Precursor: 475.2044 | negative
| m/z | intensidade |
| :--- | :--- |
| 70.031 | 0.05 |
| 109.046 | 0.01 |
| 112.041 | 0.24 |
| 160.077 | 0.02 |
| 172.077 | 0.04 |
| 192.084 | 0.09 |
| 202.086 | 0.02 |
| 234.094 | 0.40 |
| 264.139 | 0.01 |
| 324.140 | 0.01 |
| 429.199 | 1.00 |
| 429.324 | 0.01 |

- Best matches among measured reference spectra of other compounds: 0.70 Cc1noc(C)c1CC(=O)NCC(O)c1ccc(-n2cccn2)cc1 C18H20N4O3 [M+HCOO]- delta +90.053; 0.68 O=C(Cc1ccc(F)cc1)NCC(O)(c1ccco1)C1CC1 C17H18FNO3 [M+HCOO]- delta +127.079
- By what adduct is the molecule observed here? [M+HCOO]-
- What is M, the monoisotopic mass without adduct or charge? 430.2057
- Formula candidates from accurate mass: C13H35N8O2PS2 (0.0 ppm), C27H27FN2O2 (+1.3 ppm), C14H26N10O6 (+5.9 ppm); 129 CHNOPSFCl formulas within 10 ppm
- Candidate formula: C27H27FN2O2
- Identify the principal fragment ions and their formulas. 429.199 C27H26FN2O2-; 234.094 C13H13FNO2-; 192.084 C11H11FNO-; 172.077 C11H10NO-; 112.041 C5H6NO2-; 70.031 C3H4NO-
- So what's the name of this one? 1-benzyl-N-[2-(4-fluorophenyl)ethyl]-6-oxo-2-phenylpiperidine-3-carboxamide
- Molecular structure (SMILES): O=C(NCCc1ccc(F)cc1)C1CCC(=O)N(Cc2ccccc2)C1c1ccccc1
- Instrument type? Bruker timsTOF Pro 2
- Collision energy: stepped 20/40/60 eV
- CCS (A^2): 211.7
